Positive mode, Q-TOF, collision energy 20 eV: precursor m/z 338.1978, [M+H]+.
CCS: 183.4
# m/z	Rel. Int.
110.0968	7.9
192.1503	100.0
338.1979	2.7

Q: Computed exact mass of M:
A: 337.1903
Q: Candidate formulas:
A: C19H23N5O (+0.8 ppm), C15H28FNO6 (+1.4 ppm), C16H24FN5O2 (-2.6 ppm), C11H24FN7O4 (+9.3 ppm); 23 CHNOPSFCl formulas within 10 ppm
Q: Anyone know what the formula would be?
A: C19H23N5O
Q: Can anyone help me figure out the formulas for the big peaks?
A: 192.1503 C11H18N3+, 110.0968 C7H12N+
Q: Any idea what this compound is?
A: 2-(1-{2-[(4-methyl-1H-pyrazol-1-yl)methyl]pyrrolidin-1-yl}ethyl)-5-phenyl-1,3,4-oxadiazole
Q: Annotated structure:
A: Cc1cnn(CC2CCCN2C(C)c2nnc(-c3ccccc3)o2)c1
